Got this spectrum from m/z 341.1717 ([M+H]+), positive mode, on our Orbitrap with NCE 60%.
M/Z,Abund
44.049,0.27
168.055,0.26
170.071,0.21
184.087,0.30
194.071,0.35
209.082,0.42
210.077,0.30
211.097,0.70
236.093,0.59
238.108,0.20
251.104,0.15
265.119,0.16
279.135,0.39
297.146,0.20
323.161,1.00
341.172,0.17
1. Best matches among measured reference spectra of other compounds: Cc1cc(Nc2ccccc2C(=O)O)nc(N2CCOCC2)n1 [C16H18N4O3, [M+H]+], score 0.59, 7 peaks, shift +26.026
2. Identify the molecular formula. C17H20N6O2
3. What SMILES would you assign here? n1c(NCCO)nc2c(cnn2-c2ccccc2)c1N1CCOCC1
